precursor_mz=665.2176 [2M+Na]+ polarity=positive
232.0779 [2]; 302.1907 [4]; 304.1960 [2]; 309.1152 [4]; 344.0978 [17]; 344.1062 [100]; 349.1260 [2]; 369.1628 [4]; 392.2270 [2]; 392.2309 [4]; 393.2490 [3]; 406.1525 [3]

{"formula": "C15H19N3O3S", "precursor_ion": "C30H38N6NaO6S2+", "instrument": "Bruker timsTOF Pro 2", "collision_energy": "40 eV", "ccs": "250.5"}
